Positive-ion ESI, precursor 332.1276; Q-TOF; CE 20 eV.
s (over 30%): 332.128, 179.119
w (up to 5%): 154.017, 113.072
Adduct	[M+H]+
Formula	C16H18ClN5O
Name	5-chloro-6-{[(1S,3R)-3-[(5-ethyl-1,3,4-oxadiazol-2-yl)methyl]cyclopentyl]amino}pyridine-3-carbonitrile
Smiles	CCc1nnc(CC2CCC(Nc3ncc(C#N)cc3Cl)C2)o1
